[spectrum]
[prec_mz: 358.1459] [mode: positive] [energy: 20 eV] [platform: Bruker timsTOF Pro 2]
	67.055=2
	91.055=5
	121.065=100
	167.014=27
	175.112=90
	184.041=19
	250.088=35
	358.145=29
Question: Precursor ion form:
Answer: [M+H]+
Question: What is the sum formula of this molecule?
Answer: C20H20FNO4
Question: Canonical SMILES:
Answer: c1(OC)ccccc1C1(CNC(=O)c2ccc(C(=O)O)cc2F)CCC1
